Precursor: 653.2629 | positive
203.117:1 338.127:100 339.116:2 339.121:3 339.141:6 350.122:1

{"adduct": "[2M+Na]+", "formula": "C17H18FN3O2", "precursor_ion": "C34H36F2N6NaO4+", "fragments": "338.127 C17H18FN3NaO2+", "groups": "amide, methoxy, benzene ring, pyridine, pyrrolidine, aryl fluoride", "smiles": "COc1cc(F)ccc1NC(=O)c1ccc(N2CCCC2)nc1", "instrument": "Bruker timsTOF Pro 2", "collision_energy": "20/40/60 eV combined", "ccs": "266.5"}
